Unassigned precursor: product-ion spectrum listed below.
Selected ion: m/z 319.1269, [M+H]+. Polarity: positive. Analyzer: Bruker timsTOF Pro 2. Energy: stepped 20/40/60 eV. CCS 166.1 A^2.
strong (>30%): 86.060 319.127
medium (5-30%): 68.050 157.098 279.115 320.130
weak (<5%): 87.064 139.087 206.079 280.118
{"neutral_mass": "318.1191", "precursor_ion": "C14H18F3N2O3+", "fragments": "279.115 C14H16FN2O3+, 157.098 C7H13N2O2+, 139.087 C7H11N2O+, 86.060 C4H8NO+, 68.050 C4H6N+", "formula": "C14H17F3N2O3", "rdbe": "6", "groups": "amide; alcohol; secondary amine; benzene ring; pyrrolidine; trifluoromethyl", "smiles": "O=C(NCCOc1ccc(C(F)(F)F)cc1)C1CC(O)CN1", "name": "4-hydroxy-N-{2-[4-(trifluoromethyl)phenoxy]ethyl}pyrrolidine-2-carboxamide"}
